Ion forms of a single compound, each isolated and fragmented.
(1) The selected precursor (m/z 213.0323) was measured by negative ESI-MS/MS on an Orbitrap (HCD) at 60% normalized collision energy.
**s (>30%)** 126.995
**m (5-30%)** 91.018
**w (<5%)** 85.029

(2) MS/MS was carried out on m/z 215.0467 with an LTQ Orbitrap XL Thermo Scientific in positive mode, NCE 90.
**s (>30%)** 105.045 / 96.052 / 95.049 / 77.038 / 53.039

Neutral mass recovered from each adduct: 214.0396 from 213.0323 as [M-H]-, 214.0394 from 215.0467 as [M+H]+.
1. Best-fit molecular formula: C10H11ClO3
2. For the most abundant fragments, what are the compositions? from the [M+H]+ precursor, 95.049 C6H7O+; 77.038 C6H5+; 53.039 C4H5+
3. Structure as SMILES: CC(C)(Oc1ccc(Cl)cc1)C(=O)O
4. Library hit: clofibric acid
